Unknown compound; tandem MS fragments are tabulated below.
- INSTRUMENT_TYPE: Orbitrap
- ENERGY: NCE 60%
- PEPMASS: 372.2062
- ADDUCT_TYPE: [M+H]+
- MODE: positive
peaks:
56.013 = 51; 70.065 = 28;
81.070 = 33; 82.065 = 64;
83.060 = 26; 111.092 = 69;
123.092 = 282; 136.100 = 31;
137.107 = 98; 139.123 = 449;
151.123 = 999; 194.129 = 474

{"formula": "C16H29N5O3S", "smiles": "n1c(CC)c(CNC(=O)N2CCC(CS(N)(=O)=O)CC2)c(CC)n1C"}
